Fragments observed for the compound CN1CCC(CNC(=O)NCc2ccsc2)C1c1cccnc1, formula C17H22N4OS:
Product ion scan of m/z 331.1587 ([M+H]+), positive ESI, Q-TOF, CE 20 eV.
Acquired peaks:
above 30% of base peak: 218.129 [C12H16N3O+] 331.159 [C17H23N4OS+]
5-30%: 163.124 [C10H15N2+] 192.150 [C11H18N3+]
below 5%: 175.124 [C11H15N2+] 220.141
Ion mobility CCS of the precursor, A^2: 177.2
